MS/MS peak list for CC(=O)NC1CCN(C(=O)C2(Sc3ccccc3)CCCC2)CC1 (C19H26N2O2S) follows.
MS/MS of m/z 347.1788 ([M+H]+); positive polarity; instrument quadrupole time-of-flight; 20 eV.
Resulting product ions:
s [30-100%] | 177.0737 [C11H13S+]
m [5-30%] | 347.1794 [C19H27N2O2S+]	179.0705	143.1182 [C7H15N2O+]
w [0-5%] | 237.1597 [C13H21N2O2+]
